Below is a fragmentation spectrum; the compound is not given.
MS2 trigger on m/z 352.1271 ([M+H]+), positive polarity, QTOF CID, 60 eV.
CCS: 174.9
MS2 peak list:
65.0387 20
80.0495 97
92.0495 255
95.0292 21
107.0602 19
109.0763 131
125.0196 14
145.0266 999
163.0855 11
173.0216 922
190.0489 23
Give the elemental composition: C17H16F3N3O2
Deduced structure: c1cc(C(=O)NCCC(=O)NCc2cccnc2)ccc1C(F)(F)F
Identify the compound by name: N-[(pyridin-3-yl)methyl]-3-{[4-(trifluoromethyl)phenyl]formamido}propanamide
